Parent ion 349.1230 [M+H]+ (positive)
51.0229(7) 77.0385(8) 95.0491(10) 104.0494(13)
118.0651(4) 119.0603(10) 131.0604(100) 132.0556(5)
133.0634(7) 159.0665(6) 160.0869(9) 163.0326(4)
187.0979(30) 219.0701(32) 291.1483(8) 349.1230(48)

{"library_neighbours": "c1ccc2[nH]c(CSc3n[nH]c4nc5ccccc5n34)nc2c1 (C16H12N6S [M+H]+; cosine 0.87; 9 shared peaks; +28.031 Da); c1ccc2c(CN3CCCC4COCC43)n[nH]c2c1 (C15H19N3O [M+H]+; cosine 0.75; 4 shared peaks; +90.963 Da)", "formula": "C18H16N6S", "fragments": "219.0701 C10H11N4S+; 187.0979 C10H11N4+; 163.0326 C8H7N2S+; 159.0665 C8H7N4+; 131.0604 C8H7N2+; 119.0603 C7H7N2+; 77.0385 C6H5+", "groups": "thioether, benzene ring, imidazole", "smiles": "CCn1c2ccccc2n2c(SCc3nc4ccccc4[nH]3)nnc12", "name": "1H-benzimidazol-2-ylmethyl 9-ethyl-9H-[1,2,4]triazolo[4,3-a]benzimidazol-3-yl sulfide", "instrument": "Orbitrap ID-X, MSn scans merged into one pseudo-MS2", "collision_energy": "NCE 20/30/40/60 merged"}
